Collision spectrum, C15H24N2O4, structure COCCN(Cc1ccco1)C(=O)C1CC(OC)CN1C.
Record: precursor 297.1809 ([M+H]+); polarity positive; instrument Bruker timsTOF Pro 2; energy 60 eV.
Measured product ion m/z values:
# mz|INTENSITY
67.043|2
80.051|3
81.035|6
82.066|100
114.092|8
Ion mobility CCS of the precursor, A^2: 165.8
